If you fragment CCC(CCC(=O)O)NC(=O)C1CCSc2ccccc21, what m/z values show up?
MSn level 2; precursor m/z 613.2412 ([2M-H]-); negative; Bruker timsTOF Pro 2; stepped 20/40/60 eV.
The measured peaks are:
306.1170 (999), 130.0867 (214), 149.0424 (42)
Ion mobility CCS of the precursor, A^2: 241.1
